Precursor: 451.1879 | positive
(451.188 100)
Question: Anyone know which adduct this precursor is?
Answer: [M+H]+
Question: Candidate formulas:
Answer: C23H31O7P (-0.3 ppm), C26H22N6O2 (+0.4 ppm), C19H32Cl2N4O4 (+1.2 ppm); 113 CHNOPSFCl formulas within 5 ppm
Question: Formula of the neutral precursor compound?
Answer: C26H22N6O2
Question: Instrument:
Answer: Orbitrap ID-X
Question: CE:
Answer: 20% (normalized)
